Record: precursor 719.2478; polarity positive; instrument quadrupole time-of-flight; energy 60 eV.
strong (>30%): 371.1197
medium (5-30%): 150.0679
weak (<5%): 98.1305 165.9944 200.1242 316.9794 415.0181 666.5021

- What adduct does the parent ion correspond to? [2M+Na]+
- Anyone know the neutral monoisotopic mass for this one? 348.1285
- Empirical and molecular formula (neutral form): C18H18F2N2O3
- Give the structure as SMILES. C1C(O)CC(c2cc(F)ccc2F)N1C(=O)c1coc(C2CCC2)n1
- Which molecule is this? 1-(2-cyclobutyl-1,3-oxazole-4-carbonyl)-5-(2,5-difluorophenyl)pyrrolidin-3-ol
